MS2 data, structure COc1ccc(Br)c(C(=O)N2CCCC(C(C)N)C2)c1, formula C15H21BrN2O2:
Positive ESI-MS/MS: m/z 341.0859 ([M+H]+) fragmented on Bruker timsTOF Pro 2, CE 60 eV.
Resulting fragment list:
++, 5-30%: m/z 77.039 [C6H5+]; 78.047 [C6H6+]; 141.941 [C5H3Br+]; 156.965 [C6H6Br+]
+++, >30%: m/z 154.950 [C6H4Br+]; 169.937 [C6H3BrO+]; 184.960 [C7H6BrO+]; 212.956 [C8H6BrO2+]
Ion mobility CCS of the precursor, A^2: 168.7
